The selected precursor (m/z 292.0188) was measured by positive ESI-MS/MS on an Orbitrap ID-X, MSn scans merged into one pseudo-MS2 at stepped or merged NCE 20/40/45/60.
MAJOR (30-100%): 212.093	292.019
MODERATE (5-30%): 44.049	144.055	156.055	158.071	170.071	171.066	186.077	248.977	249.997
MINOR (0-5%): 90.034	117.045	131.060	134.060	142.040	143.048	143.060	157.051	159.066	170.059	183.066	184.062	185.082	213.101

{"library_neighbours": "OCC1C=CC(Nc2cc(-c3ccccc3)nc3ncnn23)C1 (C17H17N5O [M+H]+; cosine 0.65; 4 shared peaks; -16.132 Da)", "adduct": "[M+H]+", "formula": "C11H10BrN5", "precursor_ion": "C11H11BrN5+", "fragments": "248.977 C9H6BrN4+; 212.093 C11H10N5+; 171.066 C9H7N4+; 144.055 C8H6N3+; 44.049 C2H6N+", "neutral_losses": "BrH (hydrogen bromide) to 212.093", "class": "Organoheterocyclic compounds > Diazanaphthalenes > Benzodiazines", "groups": "aniline nitrogen, guanidine, benzene ring, aryl bromide", "smiles": "Brc1c(NC2=NCCN2)ccc2nccnc12", "name": "brimonidine"}
